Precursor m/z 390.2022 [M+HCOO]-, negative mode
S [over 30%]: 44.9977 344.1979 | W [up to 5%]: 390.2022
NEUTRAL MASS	345.2052
FORMULA	C19H27N3O3
RDBE	8
SMILES	NC(=O)c1cccc(C(=O)NC2CCN(C3CCCCC3O)CC2)c1
INSTRUMENT	Orbitrap ID-X
COLLISION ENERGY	20% (normalized)
